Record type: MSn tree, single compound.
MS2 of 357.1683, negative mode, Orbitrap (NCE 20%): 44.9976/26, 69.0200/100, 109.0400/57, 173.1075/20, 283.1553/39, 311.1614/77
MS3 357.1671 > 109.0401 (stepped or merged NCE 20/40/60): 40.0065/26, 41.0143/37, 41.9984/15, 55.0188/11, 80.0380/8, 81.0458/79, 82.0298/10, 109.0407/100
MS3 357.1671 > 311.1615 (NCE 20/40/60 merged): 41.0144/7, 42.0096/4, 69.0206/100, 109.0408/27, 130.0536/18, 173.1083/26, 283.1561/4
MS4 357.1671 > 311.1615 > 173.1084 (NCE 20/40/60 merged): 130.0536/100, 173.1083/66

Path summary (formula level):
C17H21N6O3- -(CH2O2)-> C16H19N6O- -(C5H6N4O)-> C11H13N2-
Question: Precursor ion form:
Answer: [M+HCOO]-
Question: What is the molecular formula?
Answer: C16H20N6O
Question: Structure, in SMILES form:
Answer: CC(C)n1ccc2c(NC(=O)CCCn3cnnn3)cccc21
